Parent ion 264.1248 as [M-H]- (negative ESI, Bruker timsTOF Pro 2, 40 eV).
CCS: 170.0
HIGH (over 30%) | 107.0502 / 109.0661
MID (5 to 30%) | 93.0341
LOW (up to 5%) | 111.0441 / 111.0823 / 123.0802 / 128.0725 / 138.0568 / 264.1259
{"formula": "C14H19NO4", "smiles": "CCc1cc(C)c(C(=O)NC(C)(C(=O)O)C2CC2)o1"}
